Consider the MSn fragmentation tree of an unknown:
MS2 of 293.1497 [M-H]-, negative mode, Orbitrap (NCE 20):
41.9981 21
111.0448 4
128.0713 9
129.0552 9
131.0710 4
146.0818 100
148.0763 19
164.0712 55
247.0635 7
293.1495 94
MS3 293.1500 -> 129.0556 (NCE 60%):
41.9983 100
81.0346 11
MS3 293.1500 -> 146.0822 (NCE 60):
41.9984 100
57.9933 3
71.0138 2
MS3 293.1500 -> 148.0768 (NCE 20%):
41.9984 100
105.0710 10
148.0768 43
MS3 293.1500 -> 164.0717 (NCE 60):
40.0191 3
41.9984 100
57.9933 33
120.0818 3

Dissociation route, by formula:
C15H21N2O4- -(C9H12N2O)-> C6H9O3-
C15H21N2O4- -(C9H9NO)-> C6H12NO3-
C15H21N2O4- -(C6H11NO3)-> C9H10NO-
C15H21N2O4- -(C6H11NO2)-> C9H10NO2-
{"formula": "C15H22N2O4", "smiles": "Cc1cc(C)cc(C(=O)NOCCCCCC(=O)NO)c1"}
